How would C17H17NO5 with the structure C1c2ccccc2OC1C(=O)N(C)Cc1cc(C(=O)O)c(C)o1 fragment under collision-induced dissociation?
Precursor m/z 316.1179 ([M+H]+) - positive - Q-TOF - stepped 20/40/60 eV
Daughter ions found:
- high, 30-100%: 121.0293; 139.0398
- mid, 5-30%: 79.0190; 119.0499; 178.0871
- low, 0-5%: 91.0548; 93.0340; 190.0872
